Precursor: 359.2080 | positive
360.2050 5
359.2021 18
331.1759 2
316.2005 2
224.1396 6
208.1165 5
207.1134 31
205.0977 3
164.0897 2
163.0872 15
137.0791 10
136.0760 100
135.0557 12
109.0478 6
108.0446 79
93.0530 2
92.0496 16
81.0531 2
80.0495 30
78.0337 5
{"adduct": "[M+H]+", "neutral_mass": "358.2005", "formula": "C19H26N4O3", "precursor_ion": "C19H27N4O3+", "smiles": "O1C(C)Cc2c(C(=O)NCc3cccnc3OCC)nn(CC)c2C1C", "instrument": "Bruker timsTOF Pro 2", "collision_energy": "stepped 20/40/60 eV", "ccs": "189.2"}
